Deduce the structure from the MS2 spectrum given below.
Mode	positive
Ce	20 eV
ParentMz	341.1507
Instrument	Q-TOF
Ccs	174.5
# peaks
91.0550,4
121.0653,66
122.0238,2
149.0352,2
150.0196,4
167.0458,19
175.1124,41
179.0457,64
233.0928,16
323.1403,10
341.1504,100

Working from [M+H]+: M = 341.1507 - 1.0073 = 340.1434 Da.
10 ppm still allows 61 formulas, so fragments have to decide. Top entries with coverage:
C19H20N2O4 +3.3 ppm, 97%
C17H22F2N2OS +3.9 ppm, 95%
C13H21N6O3P +6.3 ppm, 96%
Consensus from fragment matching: C19H20N2O4 (+3.3 ppm error, RDBE 11).
Assigned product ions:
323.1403 C19H19N2O3+, loss of water (H2O)
233.0928 C12H13N2O3+, loss of C7H8O
179.0457 C8H7N2O3+, loss of C11H14O
175.1124 C12H15O+, loss of C7H6N2O3
167.0458 C7H7N2O3+, loss of C12H14O
150.0196 C7H4NO3+, loss of C12H17NO
121.0653 C8H9O+, loss of C11H12N2O3
91.0550 C7H7+, loss of C12H14N2O4; benzyl/tropylium
Which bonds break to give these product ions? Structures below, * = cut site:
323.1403 *C(=O)c1cccc(C(=O)N2CCCC2Cc2ccccc2OC)n1
233.0928 *CC1CCCN1C(=O)c1cccc(C(=O)O)n1
179.0457 *CN(*)C(=O)c1cccc(C(=O)O)n1
175.1124 *CCCC(*)Cc1ccccc1OC
Pretty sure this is COc1ccccc1CC1CCCN1C(=O)c1cccc(C(=O)O)n1 - formula checks out as C19H20N2O4.
